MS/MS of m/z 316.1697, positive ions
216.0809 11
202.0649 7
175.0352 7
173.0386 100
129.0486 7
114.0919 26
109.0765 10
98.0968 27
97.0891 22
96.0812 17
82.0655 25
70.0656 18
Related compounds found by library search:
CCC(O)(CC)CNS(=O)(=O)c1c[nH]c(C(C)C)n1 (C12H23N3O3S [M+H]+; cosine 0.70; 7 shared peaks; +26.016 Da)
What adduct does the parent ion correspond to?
[M+H]+
Proposed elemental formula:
C14H25N3O3S
Q: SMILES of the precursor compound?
CCOCC1CCCN(S(=O)(=O)c2c[nH]c(C(C)C)n2)C1
Instrument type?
Bruker timsTOF Pro 2
Energy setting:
40 eV
Collision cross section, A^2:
169.2
